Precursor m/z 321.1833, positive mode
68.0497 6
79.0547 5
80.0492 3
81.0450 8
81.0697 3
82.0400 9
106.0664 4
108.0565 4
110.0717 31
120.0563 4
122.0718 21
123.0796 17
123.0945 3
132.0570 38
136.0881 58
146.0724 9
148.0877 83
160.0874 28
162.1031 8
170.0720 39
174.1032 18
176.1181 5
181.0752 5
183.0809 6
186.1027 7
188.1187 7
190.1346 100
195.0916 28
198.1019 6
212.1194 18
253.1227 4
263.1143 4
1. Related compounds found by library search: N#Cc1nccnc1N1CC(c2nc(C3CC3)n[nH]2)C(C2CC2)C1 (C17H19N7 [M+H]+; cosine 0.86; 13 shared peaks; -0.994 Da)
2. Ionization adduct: [M+H]+
3. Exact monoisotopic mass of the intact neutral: 320.1749
4. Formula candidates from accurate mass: C18H20N6 (+3.4 ppm), C15H24N6S (-7.2 ppm), C17H24N2O4 (+7.5 ppm), C19H25FO3 (-8.6 ppm); 26 CHNOPSFCl formulas within 10 ppm
5. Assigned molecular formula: C18H20N6
6. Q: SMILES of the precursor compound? N#Cc1ccncc1N1CC(c2nc(C3CC3)n[nH]2)C(C2CC2)C1
7. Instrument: Bruker timsTOF Pro 2
8. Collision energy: 40 eV
9. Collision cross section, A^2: 176.9
